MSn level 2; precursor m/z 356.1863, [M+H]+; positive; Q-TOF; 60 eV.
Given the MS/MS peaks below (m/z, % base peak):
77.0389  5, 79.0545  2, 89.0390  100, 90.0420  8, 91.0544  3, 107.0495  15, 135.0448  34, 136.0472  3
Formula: C21H25NO4
Smiles: c1c2c(cc(OCC)c1OCC)CN(C(=O)c1cccc(CO)c1)CC2
